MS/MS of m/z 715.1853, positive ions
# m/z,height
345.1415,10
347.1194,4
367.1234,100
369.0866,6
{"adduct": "[2M+Na]+", "neutral_mass": "346.0987", "formula": "C17H18N2O4S", "instrument": "Bruker timsTOF Pro 2", "collision_energy": "stepped 20/40/60 eV", "ccs": "237.2"}
